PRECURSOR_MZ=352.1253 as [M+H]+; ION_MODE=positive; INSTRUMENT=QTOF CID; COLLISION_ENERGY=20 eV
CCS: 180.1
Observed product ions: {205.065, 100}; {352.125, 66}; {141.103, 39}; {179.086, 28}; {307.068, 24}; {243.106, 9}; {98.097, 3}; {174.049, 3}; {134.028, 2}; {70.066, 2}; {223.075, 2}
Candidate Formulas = C12H19F2N5O3S (+1.0 ppm), C15H13N9O2 (-3.4 ppm), C8H21ClF2N7O2P (+8.3 ppm); 77 CHNOPSFCl formulas within 10 ppm
Formula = C12H19F2N5O3S
Precursor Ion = C12H20F2N5O3S+
Fragments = 307.068 C10H13F2N4O3S+, 243.106 C10H13F2N4O+, 205.065 C7H13N2O3S+
Smiles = CCNS(=O)(=O)C1CCN(C(=O)Nc2cnn(CC(F)F)c2)C1
Name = N-[1-(2,2-difluoroethyl)-1H-pyrazol-4-yl]-3-(ethylsulfamoyl)pyrrolidine-1-carboxamide
